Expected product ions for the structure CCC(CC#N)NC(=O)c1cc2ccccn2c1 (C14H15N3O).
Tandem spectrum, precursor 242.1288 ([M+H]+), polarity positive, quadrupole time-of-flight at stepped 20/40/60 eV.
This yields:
big peaks: 118.0656 [C8H8N+]
mid-size peaks: 242.1291 [C14H16N3O+] 144.0449 [C9H6NO+] 117.0577 [C8H7N+] 116.0500 [C8H6N+] 91.0548 89.0392 82.0658 [C5H8N+]
small peaks: 161.0717 [C9H9N2O+] 143.0611 [C9H7N2+]
Collision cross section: 160.3
